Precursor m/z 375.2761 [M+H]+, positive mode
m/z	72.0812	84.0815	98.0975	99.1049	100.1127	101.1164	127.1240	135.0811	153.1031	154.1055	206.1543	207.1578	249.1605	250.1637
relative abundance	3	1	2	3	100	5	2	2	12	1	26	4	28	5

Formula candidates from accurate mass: C21H34N4O2 (+1.7 ppm), C19H39N2O3P (-2.7 ppm), C16H34F4N4O (+5.2 ppm), C17H30N10 (+8.9 ppm), C26H34N2 (-9.0 ppm); 18 CHNOPSFCl formulas within 10 ppm
Molecular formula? C21H34N4O2
Record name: N-({2-[2-(diethylamino)ethoxy]phenyl}methyl)-1,4-diazabicyclo[3.2.2]nonane-4-carboxamide
Molecular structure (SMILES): CCN(CC)CCOc1ccccc1CNC(=O)N1CCN2CCC1CC2
Which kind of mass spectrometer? Bruker timsTOF Pro 2
Collision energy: 40 eV
CCS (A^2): 190.4
